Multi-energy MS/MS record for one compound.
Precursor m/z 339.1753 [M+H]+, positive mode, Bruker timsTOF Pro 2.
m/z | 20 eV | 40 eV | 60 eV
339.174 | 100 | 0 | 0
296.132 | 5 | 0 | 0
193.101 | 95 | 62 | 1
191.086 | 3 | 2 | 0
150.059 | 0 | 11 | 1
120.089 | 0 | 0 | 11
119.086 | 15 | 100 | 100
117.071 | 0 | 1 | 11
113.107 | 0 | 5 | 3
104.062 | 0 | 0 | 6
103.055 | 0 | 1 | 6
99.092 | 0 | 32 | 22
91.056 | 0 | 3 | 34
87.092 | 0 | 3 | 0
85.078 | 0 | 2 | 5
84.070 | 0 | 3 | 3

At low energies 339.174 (C17H27N2O3S+) dominates the spectrum; 119.086 (C9H11+) does so at high energies.
Q: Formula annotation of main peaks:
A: 150.059 C5H12NO2S+, 119.086 C9H11+, 117.071 C9H9+, 99.092 C5H11N2+, 91.056 C7H7+
Q: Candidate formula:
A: C17H26N2O3S
Q: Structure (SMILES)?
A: Cc1ccc(C)c(CC(=O)N2CCN(CCS(C)(=O)=O)CC2)c1
